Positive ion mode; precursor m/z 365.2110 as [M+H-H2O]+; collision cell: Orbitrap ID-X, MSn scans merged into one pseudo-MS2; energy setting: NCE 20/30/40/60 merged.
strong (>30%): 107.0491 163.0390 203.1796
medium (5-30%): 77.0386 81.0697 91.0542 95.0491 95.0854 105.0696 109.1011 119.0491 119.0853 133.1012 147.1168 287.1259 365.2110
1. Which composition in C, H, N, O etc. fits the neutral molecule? C24H30O4
2. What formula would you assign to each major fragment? 203.1796 C15H23+; 163.0390 C9H7O3+; 95.0854 C7H11+; 91.0542 C7H7+; 77.0386 C6H5+
3. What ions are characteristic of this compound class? 77.0386 = phenyl
4. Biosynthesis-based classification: Shikimates and Phenylpropanoids; Coumarins
5. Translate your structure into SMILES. C=C1CCC2C(C)(C)C(O)CCC2(C)C1COc1ccc2ccc(=O)oc2c1
6. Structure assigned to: Gummosin
